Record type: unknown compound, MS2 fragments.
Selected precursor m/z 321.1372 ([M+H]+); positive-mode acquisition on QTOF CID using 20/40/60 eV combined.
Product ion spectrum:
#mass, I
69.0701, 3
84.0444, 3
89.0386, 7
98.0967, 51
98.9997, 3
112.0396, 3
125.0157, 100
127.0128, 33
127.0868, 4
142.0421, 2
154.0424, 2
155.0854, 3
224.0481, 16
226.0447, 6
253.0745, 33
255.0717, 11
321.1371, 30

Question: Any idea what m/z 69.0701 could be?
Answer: C5H9+
Question: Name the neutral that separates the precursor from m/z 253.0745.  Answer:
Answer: C5H8
Question: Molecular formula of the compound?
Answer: C17H21ClN2O2
Question: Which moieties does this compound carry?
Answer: amide, lactam, benzene ring, aryl chloride
Question: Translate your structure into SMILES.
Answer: O=C(NCc1ccccc1Cl)C1CC(=O)N(C2CCCC2)C1
